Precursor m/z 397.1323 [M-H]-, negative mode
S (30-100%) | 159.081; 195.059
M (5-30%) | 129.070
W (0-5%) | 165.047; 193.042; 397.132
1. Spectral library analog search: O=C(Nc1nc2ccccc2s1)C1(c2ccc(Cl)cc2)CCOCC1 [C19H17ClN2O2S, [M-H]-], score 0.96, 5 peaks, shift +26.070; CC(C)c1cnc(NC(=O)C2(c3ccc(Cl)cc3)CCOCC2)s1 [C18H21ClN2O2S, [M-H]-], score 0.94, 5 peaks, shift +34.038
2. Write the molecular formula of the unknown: C22H23ClN2O3
3. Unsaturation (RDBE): 12
4. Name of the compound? 4-(4-chlorophenyl)-N-(1-methyl-2-oxo-1,2,3,4-tetrahydroquinolin-6-yl)oxane-4-carboxamide
5. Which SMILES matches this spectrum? CN1C(=O)CCc2cc(NC(=O)C3(c4ccc(Cl)cc4)CCOCC3)ccc21
6. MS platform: Bruker timsTOF Pro 2
7. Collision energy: 40 eV
8. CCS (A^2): 203.6
